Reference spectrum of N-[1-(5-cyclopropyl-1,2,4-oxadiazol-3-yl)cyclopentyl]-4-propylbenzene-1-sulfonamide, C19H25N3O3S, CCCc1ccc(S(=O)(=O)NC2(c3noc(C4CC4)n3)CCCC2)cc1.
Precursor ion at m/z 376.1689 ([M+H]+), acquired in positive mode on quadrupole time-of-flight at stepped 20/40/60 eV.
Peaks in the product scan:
tall [over 30%]: 177.1032 [C10H13N2O+]; 266.1217 [C14H20NO2S+]. medium [5 to 30%]: 91.0555 [C7H7+]; 109.0770 [C6H9N2+]; 119.0865 [C9H11+]; 147.0925 [C9H11N2+]; 183.0482 [C9H11O2S+]. short [up to 5%]: 117.0706 [C9H9+]; 200.0746 [C9H14NO2S+]; 376.1698 [C19H26N3O3S+].
